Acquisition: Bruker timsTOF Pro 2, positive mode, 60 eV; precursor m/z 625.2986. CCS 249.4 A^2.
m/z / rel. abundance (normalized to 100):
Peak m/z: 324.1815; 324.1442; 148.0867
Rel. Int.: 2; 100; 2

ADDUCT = [2M+Na]+
FORMULA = C15H19N5O2
FRAGMENTS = 324.1442 C15H19N5NaO2+
SMILES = CCC1CCN(C(=O)c2ccnc3c(C(N)=O)cnn23)CC1
NAME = 7-(4-ethylpiperidine-1-carbonyl)pyrazolo[1,5-a]pyrimidine-3-carboxamide
